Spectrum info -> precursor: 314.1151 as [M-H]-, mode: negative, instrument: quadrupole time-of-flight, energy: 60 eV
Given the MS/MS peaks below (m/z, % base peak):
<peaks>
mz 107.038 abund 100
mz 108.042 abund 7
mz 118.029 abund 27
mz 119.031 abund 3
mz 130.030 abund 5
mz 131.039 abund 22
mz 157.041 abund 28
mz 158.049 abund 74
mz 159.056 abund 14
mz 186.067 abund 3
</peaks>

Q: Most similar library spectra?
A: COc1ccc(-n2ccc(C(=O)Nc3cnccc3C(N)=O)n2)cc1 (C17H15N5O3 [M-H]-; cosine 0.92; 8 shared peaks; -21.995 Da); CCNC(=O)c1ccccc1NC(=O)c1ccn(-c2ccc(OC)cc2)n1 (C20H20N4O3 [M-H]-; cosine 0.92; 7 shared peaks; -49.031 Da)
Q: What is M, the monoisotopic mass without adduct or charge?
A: 315.1219
Q: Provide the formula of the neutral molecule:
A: C16H17N3O4
Q: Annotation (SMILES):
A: COc1ccc(-n2ccc(CNC(=O)C3CC3C(=O)O)n2)cc1
